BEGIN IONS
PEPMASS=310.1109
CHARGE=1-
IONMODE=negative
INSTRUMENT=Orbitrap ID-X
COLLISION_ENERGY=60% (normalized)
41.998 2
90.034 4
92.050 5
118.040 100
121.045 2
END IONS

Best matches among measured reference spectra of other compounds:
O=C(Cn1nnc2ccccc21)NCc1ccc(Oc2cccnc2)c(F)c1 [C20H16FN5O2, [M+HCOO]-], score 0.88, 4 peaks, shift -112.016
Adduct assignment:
[M-H]-
Neutral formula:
C16H14FN5O
Which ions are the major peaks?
118.040 C6H4N3-
Diagnostic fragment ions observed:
41.998 = cyanate
2D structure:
CC(=NNC(=O)Cn1nc2ccccc2n1)c1ccc(F)cc1
